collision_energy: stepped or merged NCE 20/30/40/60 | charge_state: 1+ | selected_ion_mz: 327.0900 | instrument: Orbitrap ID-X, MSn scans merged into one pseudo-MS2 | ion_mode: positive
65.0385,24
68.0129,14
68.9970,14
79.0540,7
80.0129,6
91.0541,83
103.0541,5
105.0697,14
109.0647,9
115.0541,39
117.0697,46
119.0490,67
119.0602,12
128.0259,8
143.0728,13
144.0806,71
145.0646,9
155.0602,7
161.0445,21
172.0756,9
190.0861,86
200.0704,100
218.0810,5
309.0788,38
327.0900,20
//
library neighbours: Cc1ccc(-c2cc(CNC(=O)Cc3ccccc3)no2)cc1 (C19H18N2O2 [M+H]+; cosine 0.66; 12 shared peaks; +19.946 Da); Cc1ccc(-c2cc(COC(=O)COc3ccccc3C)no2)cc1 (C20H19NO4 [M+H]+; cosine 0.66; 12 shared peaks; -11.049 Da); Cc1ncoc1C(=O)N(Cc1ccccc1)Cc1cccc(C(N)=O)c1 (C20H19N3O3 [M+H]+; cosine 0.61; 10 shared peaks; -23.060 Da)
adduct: [M+H]+
neutral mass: 326.0822
candidate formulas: C15H18O6S (+1.0 ppm), C18H15ClN2O2 (+1.6 ppm), C9H19F4N2O2PS (-4.2 ppm); 40 CHNOPSFCl formulas within 5 ppm
formula: C18H15ClN2O2
fragments: 200.0704 C12H10NO2+; 144.0806 C10H10N+; 91.0541 C7H7+
groups: amide; benzene ring; aryl chloride
smiles: Cc1ccc(-c2cc(CC(=O)Nc3ccc(Cl)cc3)no2)cc1
